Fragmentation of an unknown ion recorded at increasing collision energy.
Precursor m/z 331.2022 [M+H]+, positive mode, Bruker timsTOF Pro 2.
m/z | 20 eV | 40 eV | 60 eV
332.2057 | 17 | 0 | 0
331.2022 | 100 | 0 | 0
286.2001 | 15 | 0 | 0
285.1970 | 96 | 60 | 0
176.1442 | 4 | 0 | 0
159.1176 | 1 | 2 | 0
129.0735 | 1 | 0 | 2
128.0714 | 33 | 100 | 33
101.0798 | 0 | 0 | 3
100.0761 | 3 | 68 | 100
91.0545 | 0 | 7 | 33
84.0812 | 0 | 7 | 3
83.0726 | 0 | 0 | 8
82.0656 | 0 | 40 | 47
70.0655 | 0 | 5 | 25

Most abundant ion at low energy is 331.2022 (C19H27N2O3+); at high energy it is 100.0761 (C5H10NO+).
Fragments: 285.1970 C18H25N2O+; 128.0714 C6H10NO2+; 100.0761 C5H10NO+; 91.0545 C7H7+; 82.0656 C5H8N+; 70.0655 C4H8N+
Formula: C19H26N2O3
Smiles: C1CCCC1(CNC(=O)CN1CCCC1C(=O)O)c1ccccc1
